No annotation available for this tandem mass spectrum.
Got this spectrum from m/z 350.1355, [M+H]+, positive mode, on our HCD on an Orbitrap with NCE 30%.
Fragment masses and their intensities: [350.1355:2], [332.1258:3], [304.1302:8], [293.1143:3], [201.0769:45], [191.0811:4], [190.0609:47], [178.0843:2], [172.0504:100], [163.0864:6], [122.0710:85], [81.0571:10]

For [M+H]+ the neutral molecule weighs 350.1355 - 1.0073 = 349.1282.
Accurate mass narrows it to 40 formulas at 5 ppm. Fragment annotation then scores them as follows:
C14H19ClF3N5 +0.3 ppm, 95%
C17H15N7O2 -1.4 ppm, 100%
C11H21Cl2N9 -4.2 ppm, 95%
C10H20FN9S2 +4.3 ppm, 95%
C14H16FN7O3 -4.7 ppm, 100%
Coverage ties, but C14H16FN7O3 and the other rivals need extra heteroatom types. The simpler C17H15N7O2 is right (-1.4 ppm; RDBE 14).
Observed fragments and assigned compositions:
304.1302 C16H14N7+, loss of CH2O2
201.0769 C10H9N4O+, loss of C7H7N3O
190.0609 C9H8N3O2+, loss of C8H8N4
172.0504 C9H6N3O+, loss of C8H10N4O
122.0710 C6H8N3+, loss of C11H8N4O2
81.0571 C5H7N+, loss of C12H9N6O2
Substructures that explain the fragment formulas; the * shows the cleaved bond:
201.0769 *CNC(=O)c1cnn(-c2ccccc2)n1
172.0504 *C(=O)c1cnn(-c2ccccc2)n1
81.0571 *c1cccn1C
Correct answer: n1c(C(=O)NCc2nc(-c3cccn3C)no2)cnn1-c1ccccc1 with formula C17H15N7O2
